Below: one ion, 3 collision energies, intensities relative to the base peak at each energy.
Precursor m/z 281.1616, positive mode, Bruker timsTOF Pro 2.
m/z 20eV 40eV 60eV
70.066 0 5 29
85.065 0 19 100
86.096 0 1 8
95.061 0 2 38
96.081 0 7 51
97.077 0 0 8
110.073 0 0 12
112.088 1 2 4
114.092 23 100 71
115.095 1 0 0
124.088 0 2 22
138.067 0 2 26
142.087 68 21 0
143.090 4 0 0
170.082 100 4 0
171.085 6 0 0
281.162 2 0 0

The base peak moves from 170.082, C8H12NO3+, at the lowest energy to 85.065, C5H9O+, at the highest.
1. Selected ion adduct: [M+H]+
2. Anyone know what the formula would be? C13H20N4O3
3. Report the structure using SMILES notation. Cc1c(NC(=O)CN2CCCCC(O)C2=O)cnn1C
